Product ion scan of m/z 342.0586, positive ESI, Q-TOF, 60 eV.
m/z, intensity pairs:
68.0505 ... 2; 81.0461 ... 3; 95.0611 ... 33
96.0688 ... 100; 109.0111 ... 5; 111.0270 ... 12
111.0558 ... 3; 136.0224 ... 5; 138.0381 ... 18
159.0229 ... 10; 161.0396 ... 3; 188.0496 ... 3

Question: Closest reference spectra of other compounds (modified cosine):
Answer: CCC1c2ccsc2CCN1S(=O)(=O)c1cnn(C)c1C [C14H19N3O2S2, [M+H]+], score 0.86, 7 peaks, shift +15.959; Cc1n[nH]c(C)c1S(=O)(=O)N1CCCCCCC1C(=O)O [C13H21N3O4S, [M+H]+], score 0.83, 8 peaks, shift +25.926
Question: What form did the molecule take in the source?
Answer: [M+H]+
Question: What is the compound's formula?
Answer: C13H15N3O4S2
Question: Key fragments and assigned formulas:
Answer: 138.0381 C7H8NS+, 96.0688 C5H8N2+, 95.0611 C5H7N2+
Question: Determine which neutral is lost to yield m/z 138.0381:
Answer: C6H8N2O4S
Question: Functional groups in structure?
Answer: carboxylic acid; sulfonamide; thiophene; pyrazole
Question: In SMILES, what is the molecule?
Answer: Cc1c(S(=O)(=O)N2CCc3sccc3C2C(=O)O)cnn1C
